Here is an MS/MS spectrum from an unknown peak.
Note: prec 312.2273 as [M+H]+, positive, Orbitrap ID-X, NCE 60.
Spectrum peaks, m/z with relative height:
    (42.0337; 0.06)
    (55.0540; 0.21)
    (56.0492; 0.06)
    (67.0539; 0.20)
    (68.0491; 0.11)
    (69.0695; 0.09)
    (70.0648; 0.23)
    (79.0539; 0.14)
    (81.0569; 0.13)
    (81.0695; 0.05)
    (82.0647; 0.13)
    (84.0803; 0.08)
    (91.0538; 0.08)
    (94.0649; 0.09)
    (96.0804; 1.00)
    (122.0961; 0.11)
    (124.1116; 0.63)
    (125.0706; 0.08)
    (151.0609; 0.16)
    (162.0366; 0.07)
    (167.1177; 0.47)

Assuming [M+H]+, subtracting the adduct gives 312.2273 - 1.0073 = 311.2200 Da for the neutral.
7 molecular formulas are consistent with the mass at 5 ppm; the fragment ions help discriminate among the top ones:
C10H30N7O2P +0.5 ppm, 20%
C9H26FN9O2 +2.2 ppm, 20%
C16H29N3O3 -2.8 ppm, 94%
With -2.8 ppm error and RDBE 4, C16H29N3O3 fits the fragments better than the alternatives.
Main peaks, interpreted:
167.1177 C9H15N2O+, loss of C7H15NO2
124.1116 C8H14N+, loss of C8H16N2O3
96.0804 C6H10N+, loss of C10H20N2O3
79.0539 C6H7+, loss of C10H23N3O3
70.0648 C4H8N+, loss of C12H22N2O3
67.0539 C5H7+, loss of C11H23N3O3
55.0540 C4H7+, loss of C12H23N3O3
Q: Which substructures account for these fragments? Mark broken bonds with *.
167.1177 *C(=O)NC1CCN(C2CC2)CC1
124.1116 *C1CCN(C2CC2)CC1
Spectrum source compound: COCC1(O)CCN(C(=O)NC2CCN(C3CC3)CC2)CC1, C16H29N3O3.
